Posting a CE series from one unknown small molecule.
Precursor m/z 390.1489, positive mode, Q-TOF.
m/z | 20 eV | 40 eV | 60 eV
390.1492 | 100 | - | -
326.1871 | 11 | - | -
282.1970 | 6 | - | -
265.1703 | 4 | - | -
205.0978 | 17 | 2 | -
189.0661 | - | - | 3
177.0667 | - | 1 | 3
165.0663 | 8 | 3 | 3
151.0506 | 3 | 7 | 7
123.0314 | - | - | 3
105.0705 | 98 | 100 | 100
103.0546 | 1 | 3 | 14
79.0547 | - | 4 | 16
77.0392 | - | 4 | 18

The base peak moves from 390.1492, C19H24N3O4S+, at the lowest energy to 105.0705, C8H9+, at the highest.
1. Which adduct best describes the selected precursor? [M+H]+
2. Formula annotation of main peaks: 205.0978 C11H13N2O2+, 105.0705 C8H9+, 103.0546 C8H7+, 79.0547 C6H7+, 77.0392 C6H5+
3. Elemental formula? C19H23N3O4S
4. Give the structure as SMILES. Cc1ccccc1CS(=O)(=O)NC1CCN(c2ccc(C(=O)O)cn2)CC1
5. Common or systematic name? 6-{4-[(2-methylphenyl)methanesulfonamido]piperidin-1-yl}pyridine-3-carboxylic acid
